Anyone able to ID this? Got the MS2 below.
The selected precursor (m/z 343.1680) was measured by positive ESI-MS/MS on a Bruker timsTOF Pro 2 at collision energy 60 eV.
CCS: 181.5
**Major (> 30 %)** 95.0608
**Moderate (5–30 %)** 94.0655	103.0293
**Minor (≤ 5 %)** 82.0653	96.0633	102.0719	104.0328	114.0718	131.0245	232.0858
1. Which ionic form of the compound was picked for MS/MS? [M+H]+
2. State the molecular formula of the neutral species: C17H19FN6O
3. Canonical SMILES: Cn1ccnc1CN1CC(F)CC1CNC(=O)c1ccc(C#N)cn1
